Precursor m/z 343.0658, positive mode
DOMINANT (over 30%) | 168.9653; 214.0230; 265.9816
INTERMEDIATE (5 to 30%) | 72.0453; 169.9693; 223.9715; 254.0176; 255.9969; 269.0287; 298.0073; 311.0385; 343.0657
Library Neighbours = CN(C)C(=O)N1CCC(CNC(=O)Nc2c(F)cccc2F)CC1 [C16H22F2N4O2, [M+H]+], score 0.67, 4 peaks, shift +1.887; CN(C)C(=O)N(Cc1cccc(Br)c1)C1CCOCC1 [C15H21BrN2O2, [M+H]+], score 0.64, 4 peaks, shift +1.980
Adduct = [M+H]+
Formula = C14H19BrN2O3
Precursor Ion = C14H20BrN2O3+
Smiles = COC(=O)CCN(Cc1cccc(Br)c1)C(=O)N(C)C
Instrument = Bruker timsTOF Pro 2
Collision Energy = 20 eV
Ccs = 164.2
